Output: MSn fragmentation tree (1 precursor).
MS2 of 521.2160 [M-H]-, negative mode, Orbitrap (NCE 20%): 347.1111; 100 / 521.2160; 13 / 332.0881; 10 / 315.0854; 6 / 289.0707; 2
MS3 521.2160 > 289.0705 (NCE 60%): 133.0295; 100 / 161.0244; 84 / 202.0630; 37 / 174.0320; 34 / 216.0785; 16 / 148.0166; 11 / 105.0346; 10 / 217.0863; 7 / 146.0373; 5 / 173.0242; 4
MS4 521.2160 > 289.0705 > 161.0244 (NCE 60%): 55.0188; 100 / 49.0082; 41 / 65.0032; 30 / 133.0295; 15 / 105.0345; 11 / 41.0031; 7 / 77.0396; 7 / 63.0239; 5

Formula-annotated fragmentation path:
C30H33O8- -(C15H20O2)-> C15H13O6- -(C6H8O3)-> C9H5O3-
Formula: C30H34O8
Smiles: COC(=O)C1(Cc2ccc(O)c(CC=C(C)C)c2)OC(=O)C(OC)=C1c1cc(O)c(O)c(CC=C(C)C)c1
